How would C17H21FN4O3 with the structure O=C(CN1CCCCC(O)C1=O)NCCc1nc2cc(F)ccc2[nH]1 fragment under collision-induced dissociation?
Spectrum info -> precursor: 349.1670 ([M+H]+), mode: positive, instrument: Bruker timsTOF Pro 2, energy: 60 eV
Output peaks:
67.055 57 C5H7+
70.066 191 C4H8N+
83.030 87
85.065 353 C5H9O+
96.081 90 C6H10N+
110.041 290
114.092 684 C6H12NO+
137.052 41 C7H6FN2+
142.087 30 C7H12NO2+
151.067 140 C8H8FN2+
151.087 40 C8H11N2O+
163.067 999 C9H8FN2+
Ion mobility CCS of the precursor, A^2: 177.3
